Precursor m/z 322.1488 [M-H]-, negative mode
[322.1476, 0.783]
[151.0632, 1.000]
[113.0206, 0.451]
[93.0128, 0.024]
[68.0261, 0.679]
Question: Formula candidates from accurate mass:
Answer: C15H19F2N5O (+1.0 ppm), C18H18FN5 (+4.5 ppm), C9H22ClN9O2 (-7.5 ppm); 27 CHNOPSFCl formulas within 10 ppm
Question: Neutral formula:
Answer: C15H19F2N5O
Question: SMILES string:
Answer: CC(c1ccc(F)c(F)c1)N(C)C(=O)NCCCn1cncn1
Question: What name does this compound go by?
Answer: 1-[1-(3,4-difluorophenyl)ethyl]-1-methyl-3-[3-(1H-1,2,4-triazol-1-yl)propyl]urea
Question: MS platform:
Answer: Bruker timsTOF Pro 2
Question: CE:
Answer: 20 eV
Question: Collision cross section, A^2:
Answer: 175.3
